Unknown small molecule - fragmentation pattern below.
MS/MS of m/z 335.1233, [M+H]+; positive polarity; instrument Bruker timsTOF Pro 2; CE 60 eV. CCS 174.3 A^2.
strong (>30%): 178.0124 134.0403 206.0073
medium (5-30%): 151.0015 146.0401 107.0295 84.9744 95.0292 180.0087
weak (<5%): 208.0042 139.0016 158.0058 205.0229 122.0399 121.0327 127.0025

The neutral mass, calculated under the [M+H]+ assumption, is 335.1233 - 1.0073 = 334.1160 Da.
Formula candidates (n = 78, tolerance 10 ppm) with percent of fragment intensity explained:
C10H19N6O5P +1.7 ppm, 59%
C17H19FN2O2S +2.7 ppm, 97%
C14H18ClF3N4 -3.5 ppm, 72%
C12H20ClFN6S +5.2 ppm, 61%
C12H25F2O4PS -5.7 ppm, 65%
Note: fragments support C17H19FN2O2S best. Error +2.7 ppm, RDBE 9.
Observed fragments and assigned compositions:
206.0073 C10H5FNOS+, loss of C7H15NO
178.0124 C9H5FNS+, loss of C8H15NO2
95.0292 C6H4F+, loss of C11H16N2O2S
Substructure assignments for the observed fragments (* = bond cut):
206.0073 *C(=O)c1csc(-c2ccc(F)cc2)n1
178.0124 *c1csc(-c2ccc(F)cc2)n1
95.0292 *c1ccc(F)cc1
Conclusion: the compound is c1(-c2ccc(F)cc2)nc(C(=O)N(CC)CC2CCOC2)cs1, formula C17H19FN2O2S.
